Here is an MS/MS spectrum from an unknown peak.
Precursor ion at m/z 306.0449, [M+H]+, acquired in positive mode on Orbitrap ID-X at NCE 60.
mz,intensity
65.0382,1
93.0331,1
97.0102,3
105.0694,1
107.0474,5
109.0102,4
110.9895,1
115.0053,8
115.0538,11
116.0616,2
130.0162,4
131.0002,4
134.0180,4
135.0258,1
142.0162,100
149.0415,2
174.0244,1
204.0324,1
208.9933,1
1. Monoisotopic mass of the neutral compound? 305.0390
2. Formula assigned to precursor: C14H13ClN3OS+
3. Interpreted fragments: 142.0162 C5H5ClN3+, 115.0053 C4H4ClN2+, 107.0474 C5H5N3+
4. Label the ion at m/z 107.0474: C5H5N3+
5. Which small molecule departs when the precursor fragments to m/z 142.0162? C9H8OS
6. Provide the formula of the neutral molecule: C14H12ClN3OS
7. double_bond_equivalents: 10
8. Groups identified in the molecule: furan, thiophene, pyrimidine, aryl chloride
9. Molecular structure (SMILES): Clc1cnc(NCC(c2ccsc2)c2ccco2)nc1
